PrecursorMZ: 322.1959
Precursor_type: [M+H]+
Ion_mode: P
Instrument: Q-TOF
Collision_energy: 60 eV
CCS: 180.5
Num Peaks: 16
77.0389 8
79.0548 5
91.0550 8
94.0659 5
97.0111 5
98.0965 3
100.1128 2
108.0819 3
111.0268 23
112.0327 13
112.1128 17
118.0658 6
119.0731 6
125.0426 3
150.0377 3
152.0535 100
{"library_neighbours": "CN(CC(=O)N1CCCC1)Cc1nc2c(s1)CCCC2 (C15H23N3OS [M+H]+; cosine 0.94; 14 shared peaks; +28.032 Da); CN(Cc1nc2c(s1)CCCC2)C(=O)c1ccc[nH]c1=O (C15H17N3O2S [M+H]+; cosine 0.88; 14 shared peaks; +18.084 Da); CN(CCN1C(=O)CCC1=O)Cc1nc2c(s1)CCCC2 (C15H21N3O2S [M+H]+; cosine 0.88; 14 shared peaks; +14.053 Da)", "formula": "C17H27N3OS", "rdbe": "6", "groups": "amide; tertiary amine; piperidine; thiazole", "smiles": "CC1CCCN(C(=O)CN(C)Cc2nc3c(s2)CCCC3)C1"}
